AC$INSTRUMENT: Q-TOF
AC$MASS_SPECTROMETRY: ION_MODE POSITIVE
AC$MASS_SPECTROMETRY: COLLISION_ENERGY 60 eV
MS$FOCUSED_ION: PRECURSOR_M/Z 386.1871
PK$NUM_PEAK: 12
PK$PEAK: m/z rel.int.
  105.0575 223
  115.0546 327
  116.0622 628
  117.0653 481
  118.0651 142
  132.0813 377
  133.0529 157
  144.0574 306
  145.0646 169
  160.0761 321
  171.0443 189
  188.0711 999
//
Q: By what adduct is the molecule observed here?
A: [M+H]+
Q: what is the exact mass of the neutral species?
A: 385.1790
Q: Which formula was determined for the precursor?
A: C24H24N3O2+
Q: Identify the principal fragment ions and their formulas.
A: 188.0711 C11H10NO2+, 171.0443 C11H7O2+, 160.0761 C10H10NO+, 145.0646 C10H9O+, 132.0813 C9H10N+, 116.0622 C9H8+, 115.0546 C9H7+, 105.0575 C7H7N+
Q: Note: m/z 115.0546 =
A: C9H7+
Q: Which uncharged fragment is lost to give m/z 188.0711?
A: C13H14N2
Q: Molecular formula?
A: C24H23N3O2
Q: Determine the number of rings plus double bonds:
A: 15
Q: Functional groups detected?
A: amide, lactam, benzene ring
Q: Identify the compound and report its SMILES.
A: O=C1CCCc2cc(C(=O)N3CCn4cccc4C3c3ccccc3)ccc2N1
